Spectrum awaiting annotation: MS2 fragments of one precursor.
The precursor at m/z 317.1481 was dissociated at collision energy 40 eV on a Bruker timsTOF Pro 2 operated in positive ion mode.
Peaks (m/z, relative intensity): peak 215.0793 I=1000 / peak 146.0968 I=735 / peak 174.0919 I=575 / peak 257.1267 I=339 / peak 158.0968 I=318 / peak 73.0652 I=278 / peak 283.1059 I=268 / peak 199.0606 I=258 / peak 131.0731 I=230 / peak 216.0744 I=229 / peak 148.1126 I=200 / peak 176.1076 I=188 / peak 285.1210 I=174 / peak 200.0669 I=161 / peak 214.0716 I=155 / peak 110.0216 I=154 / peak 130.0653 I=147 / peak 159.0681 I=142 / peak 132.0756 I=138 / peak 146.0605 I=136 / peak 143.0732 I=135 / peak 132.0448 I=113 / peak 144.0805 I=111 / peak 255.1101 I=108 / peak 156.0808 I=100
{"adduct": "[M+H]+", "formula": "C15H19F3N2O2", "rdbe": "6", "groups": "amide; methoxy; tertiary amine; benzene ring; trifluoromethyl", "smiles": "COC(C)(C)C(=O)Nc1cccc2c1CN(CC(F)(F)F)C2"}
